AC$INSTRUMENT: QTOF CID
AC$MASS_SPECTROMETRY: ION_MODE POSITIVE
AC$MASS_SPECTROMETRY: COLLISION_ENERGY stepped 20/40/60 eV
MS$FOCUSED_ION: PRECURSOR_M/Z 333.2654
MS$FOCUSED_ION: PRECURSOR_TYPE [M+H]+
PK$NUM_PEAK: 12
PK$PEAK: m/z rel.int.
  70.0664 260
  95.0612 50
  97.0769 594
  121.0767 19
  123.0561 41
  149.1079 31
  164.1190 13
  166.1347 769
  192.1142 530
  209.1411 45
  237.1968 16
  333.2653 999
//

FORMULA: C19H32N4O
SMILES: CC(CC1CCCCC1)NC(=O)N1CCCC1Cc1ccnn1C
